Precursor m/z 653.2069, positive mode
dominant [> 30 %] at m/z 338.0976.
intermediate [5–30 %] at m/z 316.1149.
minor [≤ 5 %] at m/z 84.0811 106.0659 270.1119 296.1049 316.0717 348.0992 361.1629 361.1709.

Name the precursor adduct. [2M+Na]+
What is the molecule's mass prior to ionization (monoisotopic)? 315.1082
Formula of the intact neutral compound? C15H16F3NO3
SMILES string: O=C(Cc1cccc(C(F)(F)F)c1)NC1(C(=O)O)CCCC1
Instrument: Bruker timsTOF Pro 2
Which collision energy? 20/40/60 eV combined
Collision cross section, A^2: 237.4
